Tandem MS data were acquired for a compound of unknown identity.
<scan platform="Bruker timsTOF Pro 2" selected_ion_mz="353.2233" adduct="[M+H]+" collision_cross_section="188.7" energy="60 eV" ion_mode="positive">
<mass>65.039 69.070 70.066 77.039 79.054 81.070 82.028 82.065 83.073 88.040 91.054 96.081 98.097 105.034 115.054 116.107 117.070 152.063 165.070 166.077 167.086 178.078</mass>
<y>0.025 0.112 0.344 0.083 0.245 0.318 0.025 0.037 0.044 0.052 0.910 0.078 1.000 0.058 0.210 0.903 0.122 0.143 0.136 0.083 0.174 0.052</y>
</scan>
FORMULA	C22H28N2O2
NAME	N-(3,3-diphenylpropyl)-3-(hydroxymethyl)piperidine-1-carboxamide
SMILES	O=C(NCCC(c1ccccc1)c1ccccc1)N1CCCC(CO)C1
